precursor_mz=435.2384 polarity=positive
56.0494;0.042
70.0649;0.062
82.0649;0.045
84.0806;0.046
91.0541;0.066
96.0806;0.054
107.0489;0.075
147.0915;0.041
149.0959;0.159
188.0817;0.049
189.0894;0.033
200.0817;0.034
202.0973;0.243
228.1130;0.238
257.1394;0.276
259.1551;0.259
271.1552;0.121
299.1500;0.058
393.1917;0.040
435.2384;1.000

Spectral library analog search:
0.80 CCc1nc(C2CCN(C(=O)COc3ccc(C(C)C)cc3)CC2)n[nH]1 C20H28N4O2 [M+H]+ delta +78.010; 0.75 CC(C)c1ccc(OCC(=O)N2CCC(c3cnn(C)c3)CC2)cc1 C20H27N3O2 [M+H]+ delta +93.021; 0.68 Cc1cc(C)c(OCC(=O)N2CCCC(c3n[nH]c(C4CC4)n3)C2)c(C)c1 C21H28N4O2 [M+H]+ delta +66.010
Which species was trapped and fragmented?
[M+H]+
Monoisotopic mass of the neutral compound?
434.2318
Formula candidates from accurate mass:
C15H28F2N10O3 (-0.6 ppm), C25H30N4O3 (-1.5 ppm), C20H38F4OS2 (+2.5 ppm), C14H35FN6O6S (-2.7 ppm), C22H39FO3S2 (-3.1 ppm); 53 CHNOPSFCl formulas within 5 ppm
MolecularFormula:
C25H30N4O3
Peak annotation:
259.1551 C14H19N4O+, 257.1394 C14H17N4O+, 202.0973 C11H12N3O+
Tentative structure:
CC(C)c1ccc(OCC(=O)N2CCC(c3nn(C)c(=O)n3-c3ccccc3)CC2)cc1
Instrument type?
Orbitrap ID-X
CE:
stepped or merged NCE 20/45/60
